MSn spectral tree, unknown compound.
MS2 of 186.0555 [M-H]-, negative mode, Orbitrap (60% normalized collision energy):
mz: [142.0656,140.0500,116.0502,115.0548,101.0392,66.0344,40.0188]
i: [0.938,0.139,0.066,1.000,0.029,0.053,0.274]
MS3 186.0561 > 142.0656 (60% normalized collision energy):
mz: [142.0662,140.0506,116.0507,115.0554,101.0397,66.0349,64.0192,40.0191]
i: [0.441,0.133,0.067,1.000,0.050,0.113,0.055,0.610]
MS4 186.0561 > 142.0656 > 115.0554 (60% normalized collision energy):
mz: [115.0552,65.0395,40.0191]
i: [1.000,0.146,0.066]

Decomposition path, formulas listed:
C11H8NO2- -(CO2)-> C10H8N- -(CHN)-> C9H7-
{"formula": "C11H9NO2", "name": "5-Phenyl-1H-pyrrole-2-carboxylic acid", "smiles": "O=C(O)c1ccc(-c2ccccc2)[nH]1"}
